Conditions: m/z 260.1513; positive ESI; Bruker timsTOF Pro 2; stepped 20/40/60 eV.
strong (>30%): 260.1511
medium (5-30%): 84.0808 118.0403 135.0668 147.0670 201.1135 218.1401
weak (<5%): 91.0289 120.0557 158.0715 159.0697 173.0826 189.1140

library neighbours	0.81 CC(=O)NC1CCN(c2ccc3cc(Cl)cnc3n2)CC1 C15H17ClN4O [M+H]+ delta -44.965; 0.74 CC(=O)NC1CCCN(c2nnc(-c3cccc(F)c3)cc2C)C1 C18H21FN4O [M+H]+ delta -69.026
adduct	[M+H]+
neutral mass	259.1433
formula	C13H17N5O
fragments	218.1401 C11H16N5+, 147.0670 C7H7N4+, 135.0668 C6H7N4+, 118.0403 C6H4N3+, 84.0808 C5H10N+
neutral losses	C2H2O (ketene) to 218.1401
groups	amide; pyrrolidine; pyrimidine
smiles	CC(=O)N1CCC(CNc2ncnc3[nH]ccc23)C1
name	1-{3-[({7H-pyrrolo[2,3-d]pyrimidin-4-yl}amino)methyl]pyrrolidin-1-yl}ethan-1-one
